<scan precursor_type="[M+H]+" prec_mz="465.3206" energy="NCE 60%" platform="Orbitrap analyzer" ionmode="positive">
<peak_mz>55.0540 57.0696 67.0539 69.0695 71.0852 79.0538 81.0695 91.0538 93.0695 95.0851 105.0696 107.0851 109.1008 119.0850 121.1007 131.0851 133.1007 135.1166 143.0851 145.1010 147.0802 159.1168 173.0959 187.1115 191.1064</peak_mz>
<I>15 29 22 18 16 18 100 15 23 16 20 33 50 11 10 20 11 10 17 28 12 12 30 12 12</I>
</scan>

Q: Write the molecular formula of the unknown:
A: C27H44O6
Q: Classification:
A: Lipids and lipid-like molecules / Steroids and steroid derivatives
Q: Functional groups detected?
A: ketone, alcohol, steroid-type tetracycle
Q: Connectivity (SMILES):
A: CC(C)CCC(O)C(C)(O)C1CCC2(O)C3=CC(=O)C4CC(O)C(O)CC4(C)C3CCC12C
Q: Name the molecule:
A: Ponasterone A
